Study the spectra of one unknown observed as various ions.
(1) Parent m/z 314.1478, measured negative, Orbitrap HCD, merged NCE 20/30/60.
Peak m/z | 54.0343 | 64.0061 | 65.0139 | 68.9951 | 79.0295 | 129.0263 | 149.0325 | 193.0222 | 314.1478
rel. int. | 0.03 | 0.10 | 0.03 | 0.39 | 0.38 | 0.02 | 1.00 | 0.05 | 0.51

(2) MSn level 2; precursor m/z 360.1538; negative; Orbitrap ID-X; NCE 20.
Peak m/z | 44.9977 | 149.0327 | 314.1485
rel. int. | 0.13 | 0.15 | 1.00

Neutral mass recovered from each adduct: 315.1551 from 314.1478 as [M-H]-; 315.1556 from 360.1538 as [M+HCOO]-.
Q: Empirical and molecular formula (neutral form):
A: C15H20F3N3O
Q: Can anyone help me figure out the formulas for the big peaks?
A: from the [M-H]- precursor, 149.0325 C5H4F3N2-, 79.0295 C4H3N2-, 68.9951 CF3-
Q: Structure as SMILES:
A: CC(NC(=O)c1cc(C(F)(F)F)nn1C)C1CC2CCC1C2
